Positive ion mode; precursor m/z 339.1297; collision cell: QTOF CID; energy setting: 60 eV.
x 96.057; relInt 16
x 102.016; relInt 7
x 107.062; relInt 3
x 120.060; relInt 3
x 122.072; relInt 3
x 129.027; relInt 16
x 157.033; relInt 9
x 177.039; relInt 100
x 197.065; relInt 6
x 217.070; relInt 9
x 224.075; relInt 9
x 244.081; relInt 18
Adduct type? [M+H]+. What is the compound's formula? C13H13F3N8. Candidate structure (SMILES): Cc1cc(N2CCn3c(C)nnc3C2)n2nc(C(F)(F)F)nc2n1.
